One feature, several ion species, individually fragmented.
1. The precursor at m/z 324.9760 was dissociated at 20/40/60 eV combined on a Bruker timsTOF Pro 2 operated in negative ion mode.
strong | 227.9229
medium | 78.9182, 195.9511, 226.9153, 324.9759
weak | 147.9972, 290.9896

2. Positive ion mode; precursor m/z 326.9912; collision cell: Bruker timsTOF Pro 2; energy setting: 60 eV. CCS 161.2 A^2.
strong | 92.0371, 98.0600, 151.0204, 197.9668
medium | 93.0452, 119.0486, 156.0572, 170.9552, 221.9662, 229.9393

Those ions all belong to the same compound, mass 325.9833 from 324.9760 as [M-H]-, 325.9839 from 326.9912 as [M+H]+.
1. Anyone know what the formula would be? C11H11BrN4OS
2. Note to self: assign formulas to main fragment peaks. from the [M-H]- precursor, 227.9229 C6H3BrN3S-, 195.9511 C6H3BrN3-, 78.9182 Br-
3. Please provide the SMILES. CN1CCC(Sc2nc3cc(Br)cnc3[nH]2)C1=O
